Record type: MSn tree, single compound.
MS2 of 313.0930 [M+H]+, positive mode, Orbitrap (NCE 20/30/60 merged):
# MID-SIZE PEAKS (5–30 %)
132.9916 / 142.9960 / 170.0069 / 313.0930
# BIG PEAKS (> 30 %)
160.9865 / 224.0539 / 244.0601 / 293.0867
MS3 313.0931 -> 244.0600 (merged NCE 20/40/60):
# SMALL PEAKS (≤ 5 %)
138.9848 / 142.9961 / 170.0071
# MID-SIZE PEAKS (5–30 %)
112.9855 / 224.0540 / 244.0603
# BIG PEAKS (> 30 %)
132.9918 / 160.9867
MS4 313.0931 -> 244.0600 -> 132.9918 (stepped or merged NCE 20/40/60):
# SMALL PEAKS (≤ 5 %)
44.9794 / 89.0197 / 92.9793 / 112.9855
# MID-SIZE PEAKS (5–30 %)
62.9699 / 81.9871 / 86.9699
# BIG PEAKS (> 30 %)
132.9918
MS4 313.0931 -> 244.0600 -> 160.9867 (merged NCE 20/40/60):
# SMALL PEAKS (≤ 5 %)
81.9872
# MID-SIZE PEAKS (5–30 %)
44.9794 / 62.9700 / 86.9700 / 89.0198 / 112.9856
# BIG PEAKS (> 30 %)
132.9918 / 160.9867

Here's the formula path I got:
C13H15F2N4OS+ -(C2H3N3)-> C11H12F2NOS+ -(C6H9NO)-> C5H3F2S+
C13H15F2N4OS+ -(C2H3N3)-> C11H12F2NOS+ -(C5H9N)-> C6H3F2OS+
{"formula": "C13H14F2N4OS", "smiles": "O=C(c1ccsc1C(F)F)N1CCCC(n2cncn2)C1"}
